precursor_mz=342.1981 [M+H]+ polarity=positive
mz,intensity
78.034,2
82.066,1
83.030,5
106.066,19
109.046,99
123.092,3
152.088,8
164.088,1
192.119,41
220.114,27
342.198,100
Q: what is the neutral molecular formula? C20H24FN3O. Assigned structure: CC(NC(=O)C1CCCN(Cc2cccc(F)c2)C1)c1ccccn1. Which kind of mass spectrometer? Bruker timsTOF Pro 2. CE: 20/40/60 eV combined. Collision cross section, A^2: 185.6.
